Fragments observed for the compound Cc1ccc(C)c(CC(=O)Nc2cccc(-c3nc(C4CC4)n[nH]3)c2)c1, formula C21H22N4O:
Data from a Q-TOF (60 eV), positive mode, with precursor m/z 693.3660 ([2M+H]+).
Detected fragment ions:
m/z 347.1874 | relInt 1.00;
m/z 201.1138 | relInt 0.16;
m/z 119.0853 | relInt 0.04
CCS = 260.5
